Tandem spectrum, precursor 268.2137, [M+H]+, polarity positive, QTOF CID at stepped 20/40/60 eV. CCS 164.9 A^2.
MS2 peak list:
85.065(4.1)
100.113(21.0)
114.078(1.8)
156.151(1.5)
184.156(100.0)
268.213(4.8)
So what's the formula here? C13H25N5O. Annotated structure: CC(C)CC(=O)N(CCc1nn[nH]n1)CC(C)(C)C.
